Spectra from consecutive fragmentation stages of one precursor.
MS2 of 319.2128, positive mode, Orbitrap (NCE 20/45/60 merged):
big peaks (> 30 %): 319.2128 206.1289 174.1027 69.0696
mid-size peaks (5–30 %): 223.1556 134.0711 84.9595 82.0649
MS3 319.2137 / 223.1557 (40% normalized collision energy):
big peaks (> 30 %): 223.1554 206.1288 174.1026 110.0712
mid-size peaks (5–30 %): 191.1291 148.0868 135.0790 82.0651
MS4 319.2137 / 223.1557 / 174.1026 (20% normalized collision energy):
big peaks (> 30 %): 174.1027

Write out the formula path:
C17H27N4O2+, minus C6H8O gives C11H19N4O+, minus CH7NO gives C10H12N3+
1. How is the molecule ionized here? [M+H]+
2. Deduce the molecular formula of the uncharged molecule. C17H26N4O2
3. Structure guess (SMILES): COC1CC(CNC(=O)C2CCCC2)N(c2cc(C)ncn2)C1
